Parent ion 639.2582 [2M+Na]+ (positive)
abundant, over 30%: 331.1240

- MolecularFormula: C13H19F3N2O3
- Which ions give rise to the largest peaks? 331.1240 C13H19F3N2NaO3+
- Instrument: Bruker timsTOF Pro 2
- CE: stepped 20/40/60 eV
- CCS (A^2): 238.1
